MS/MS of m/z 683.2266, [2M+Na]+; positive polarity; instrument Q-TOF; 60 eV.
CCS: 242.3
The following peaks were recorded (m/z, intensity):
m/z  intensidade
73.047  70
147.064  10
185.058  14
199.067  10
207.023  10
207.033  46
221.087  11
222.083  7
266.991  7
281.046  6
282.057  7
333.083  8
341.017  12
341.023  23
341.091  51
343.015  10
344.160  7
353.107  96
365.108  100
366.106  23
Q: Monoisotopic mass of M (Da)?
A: 330.1191
Q: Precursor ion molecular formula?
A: C30H34F6N4NaO6+
Q: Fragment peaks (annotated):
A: 221.087 C7H13F3N2NaO+
Q: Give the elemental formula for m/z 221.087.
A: C7H13F3N2NaO+
Q: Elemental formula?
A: C15H17F3N2O3
Q: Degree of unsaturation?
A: 7
Q: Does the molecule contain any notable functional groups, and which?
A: phenol; methoxy; urea; benzene ring; trifluoromethyl
Q: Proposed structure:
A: COC1(C(F)(F)F)CN(C(=O)NC2CCc3c(O)cccc32)C1
Q: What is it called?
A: N-(4-hydroxy-2,3-dihydro-1H-inden-1-yl)-3-methoxy-3-(trifluoromethyl)azetidine-1-carboxamide
